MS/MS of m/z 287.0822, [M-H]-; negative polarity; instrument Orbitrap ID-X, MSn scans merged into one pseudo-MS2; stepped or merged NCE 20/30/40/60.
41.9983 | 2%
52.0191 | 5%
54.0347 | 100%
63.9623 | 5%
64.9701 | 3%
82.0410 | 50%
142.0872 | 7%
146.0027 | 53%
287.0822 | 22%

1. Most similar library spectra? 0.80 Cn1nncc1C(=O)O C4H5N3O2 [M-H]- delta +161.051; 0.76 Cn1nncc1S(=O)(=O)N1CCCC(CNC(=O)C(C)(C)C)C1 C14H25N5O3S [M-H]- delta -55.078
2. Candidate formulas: C10H16N4O4S (+0.9 ppm), C12H23Cl2FS (+4.6 ppm), C8H21N2O5PS (-4.9 ppm); 25 CHNOPSFCl formulas within 5 ppm
3. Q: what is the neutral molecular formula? C10H16N4O4S
4. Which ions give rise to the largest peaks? 146.0027 C3H4N3O2S-; 142.0872 C7H12NO2-; 82.0410 C3H4N3-; 63.9623 O2S-; 54.0347 C3H4N-; 52.0191 C3H2N-
5. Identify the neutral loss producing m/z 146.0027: C7H11NO2
6. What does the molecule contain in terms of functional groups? carboxylic acid, sulfonamide, pyrrolidine
7. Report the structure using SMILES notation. Cn1nncc1S(=O)(=O)N1CCC(C)(C)C1C(=O)O
